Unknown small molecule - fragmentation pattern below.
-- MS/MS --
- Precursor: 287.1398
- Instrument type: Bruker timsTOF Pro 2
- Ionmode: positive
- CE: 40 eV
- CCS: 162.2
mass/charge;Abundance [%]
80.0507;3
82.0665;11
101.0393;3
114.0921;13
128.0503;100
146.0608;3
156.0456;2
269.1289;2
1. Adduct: [M+H]+
2. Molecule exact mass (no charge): 286.1317
3. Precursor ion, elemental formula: C16H19N2O3+
4. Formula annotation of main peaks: 128.0503 C9H6N+; 114.0921 C6H12NO+; 82.0665 C5H8N+
5. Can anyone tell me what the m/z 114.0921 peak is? C6H12NO+
6. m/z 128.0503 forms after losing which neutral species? C7H13NO3
7. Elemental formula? C16H18N2O3
8. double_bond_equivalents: 9
9. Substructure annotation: amide, alcohol, methoxy, benzene ring, pyridine, pyrrolidine
10. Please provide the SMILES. COC1CC(CO)N(C(=O)c2nccc3ccccc23)C1
